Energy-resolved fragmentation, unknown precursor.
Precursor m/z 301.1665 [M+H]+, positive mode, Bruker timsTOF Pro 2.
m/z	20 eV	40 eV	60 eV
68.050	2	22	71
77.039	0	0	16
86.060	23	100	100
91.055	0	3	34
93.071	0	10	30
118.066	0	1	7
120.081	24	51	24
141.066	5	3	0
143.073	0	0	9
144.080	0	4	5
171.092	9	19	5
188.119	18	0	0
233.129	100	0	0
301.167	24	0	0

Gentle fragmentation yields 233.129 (C13H17N2O2+) as the main ion, while stronger fragmentation makes 86.060 (C4H8NO+) the main ion.
- Peak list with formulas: 233.129 C13H17N2O2+, 188.119 C11H14N3+, 171.092 C11H11N2+, 120.081 C8H10N+, 93.071 C7H9+, 91.055 C7H7+, 86.060 C4H8NO+, 77.039 C6H5+
- So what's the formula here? C16H20N4O2
- Deduced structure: C1(C(=O)NCc2ccc(Cn3cccn3)cc2)CC(O)CN1
